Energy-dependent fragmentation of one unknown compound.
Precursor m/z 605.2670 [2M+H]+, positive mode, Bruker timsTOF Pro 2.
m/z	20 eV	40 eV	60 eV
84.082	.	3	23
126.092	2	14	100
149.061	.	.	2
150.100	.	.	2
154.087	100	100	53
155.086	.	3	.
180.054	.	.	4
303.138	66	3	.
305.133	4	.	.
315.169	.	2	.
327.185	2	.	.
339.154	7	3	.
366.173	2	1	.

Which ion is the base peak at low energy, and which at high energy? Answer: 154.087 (C8H12NO2+) and 126.092 (C7H12NO+), respectively.
{"fragments": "154.087 C8H12NO2+; 126.092 C7H12NO+; 84.082 C5H10N+", "formula": "C13H22N2O4S", "smiles": "CC(=O)N1CCCCC1C(=O)NCC1(S(C)(=O)=O)CC1"}
